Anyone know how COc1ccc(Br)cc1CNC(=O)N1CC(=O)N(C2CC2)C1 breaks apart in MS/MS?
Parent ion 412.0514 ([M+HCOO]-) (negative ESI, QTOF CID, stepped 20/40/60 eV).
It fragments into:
(366.046,100) "C15H17BrN3O3-"
(125.071,29) "C6H9N2O-"
(239.967,19) "C9H7BrNO2-"
(78.919,3) "Br-"
